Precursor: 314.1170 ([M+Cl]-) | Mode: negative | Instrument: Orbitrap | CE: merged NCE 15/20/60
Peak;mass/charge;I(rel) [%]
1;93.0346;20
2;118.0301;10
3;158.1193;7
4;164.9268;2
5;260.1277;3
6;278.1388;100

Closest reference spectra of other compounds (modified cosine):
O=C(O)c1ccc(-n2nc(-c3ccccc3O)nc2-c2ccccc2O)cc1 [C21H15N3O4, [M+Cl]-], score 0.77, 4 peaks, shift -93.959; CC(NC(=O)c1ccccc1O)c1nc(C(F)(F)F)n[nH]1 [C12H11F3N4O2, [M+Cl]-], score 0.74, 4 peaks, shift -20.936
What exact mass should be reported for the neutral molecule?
279.1471
Which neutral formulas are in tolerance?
C15H21NO4 (+1.9 ppm), C13H23F2NOS (+2.7 ppm), C16H17N5 (-2.9 ppm); 6 CHNOPSFCl formulas within 5 ppm
Formula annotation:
C15H21NO4
Compound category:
Benzoic acids and derivatives
Name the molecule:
Salcaprozic acid
Predicted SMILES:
O=C(O)CCCCCCCNC(=O)c1ccccc1O
